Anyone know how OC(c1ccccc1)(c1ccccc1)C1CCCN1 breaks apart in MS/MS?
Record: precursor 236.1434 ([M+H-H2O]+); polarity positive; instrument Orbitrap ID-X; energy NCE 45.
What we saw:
big peaks [above 30% of base peak]: 130.065 [C9H8N+]	158.096 [C11H12N+]	236.143 [C17H18N+]. mid-size peaks [5-30%]: 91.054 [C7H7+]	115.054 [C9H7+]	117.057 [C8H7N+]	167.085 [C13H11+]	179.085 [C14H11+]	206.096 [C15H12N+]	208.112 [C15H14N+]. small peaks [below 5%]: 178.078 [C14H10+]	191.086 [C15H11+].
